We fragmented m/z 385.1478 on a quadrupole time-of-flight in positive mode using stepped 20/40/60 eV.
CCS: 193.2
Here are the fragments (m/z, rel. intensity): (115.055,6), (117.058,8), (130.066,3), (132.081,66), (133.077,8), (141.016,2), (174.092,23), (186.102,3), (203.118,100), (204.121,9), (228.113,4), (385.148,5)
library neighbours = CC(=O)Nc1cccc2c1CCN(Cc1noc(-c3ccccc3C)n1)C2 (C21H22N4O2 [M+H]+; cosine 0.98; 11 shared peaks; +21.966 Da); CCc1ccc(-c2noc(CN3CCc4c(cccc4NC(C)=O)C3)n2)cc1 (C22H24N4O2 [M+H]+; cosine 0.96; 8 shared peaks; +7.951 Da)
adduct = [M+H]+
candidate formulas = C20H18F2N4O2 (+1.9 ppm), C12H25FN6O3S2 (-2.2 ppm), C21H27Cl2FO (-4.6 ppm), C11H24ClF3N4O5 (+4.7 ppm); 127 CHNOPSFCl formulas within 10 ppm
formula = C20H18F2N4O2
fragments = 203.118 C12H15N2O+; 174.092 C11H12NO+; 132.081 C9H10N+; 130.066 C9H8N+; 115.055 C9H7+
rdbe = 13
groups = amide; tertiary amine; benzene ring; aryl fluoride
smiles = CC(=O)Nc1cccc2c1CCN(Cc1noc(-c3ccc(F)cc3F)n1)C2
